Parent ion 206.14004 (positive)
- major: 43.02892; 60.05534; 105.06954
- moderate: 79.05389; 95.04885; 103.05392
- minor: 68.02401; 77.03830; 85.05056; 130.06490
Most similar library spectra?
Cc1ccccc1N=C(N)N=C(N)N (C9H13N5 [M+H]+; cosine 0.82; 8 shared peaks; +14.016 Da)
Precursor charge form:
[M+H]+
Which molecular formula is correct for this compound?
C10H15N5
Structure, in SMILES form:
NC(N)=NC(N)=NCCc1ccccc1
Substance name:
Phenformin
Which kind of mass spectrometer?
Orbitrap ID-X
Collision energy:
NCE 60%
